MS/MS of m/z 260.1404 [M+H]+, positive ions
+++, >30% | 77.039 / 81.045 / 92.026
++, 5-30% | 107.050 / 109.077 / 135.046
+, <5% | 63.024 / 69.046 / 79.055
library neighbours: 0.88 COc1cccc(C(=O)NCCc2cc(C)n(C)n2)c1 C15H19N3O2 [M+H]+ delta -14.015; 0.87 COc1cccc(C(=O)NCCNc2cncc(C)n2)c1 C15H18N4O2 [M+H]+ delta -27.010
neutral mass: 259.1321
candidate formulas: C14H17N3O2 (+4.0 ppm), C9H18ClN7 (+7.3 ppm), C11H21N3O2S (-9.0 ppm), C7H14FN9O (+10.0 ppm); 14 CHNOPSFCl formulas within 10 ppm
formula: C14H17N3O2
fragments: 109.077 C6H9N2+; 107.050 C7H7O+; 81.045 C4H5N2+; 79.055 C6H7+; 77.039 C6H5+
groups: amide; methoxy; benzene ring; imidazole
smiles: CCn1ccnc1CNC(=O)c1cccc(OC)c1
instrument: Bruker timsTOF Pro 2
collision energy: 60 eV
ccs: 164.2
